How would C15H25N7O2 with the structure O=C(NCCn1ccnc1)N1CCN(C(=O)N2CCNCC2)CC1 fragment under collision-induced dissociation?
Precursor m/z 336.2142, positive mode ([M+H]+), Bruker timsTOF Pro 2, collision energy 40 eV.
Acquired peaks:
Strong	113.0714, 182.0934, 268.1767
Medium	71.0616, 85.0760, 156.1134
Weak	70.0659, 138.0665
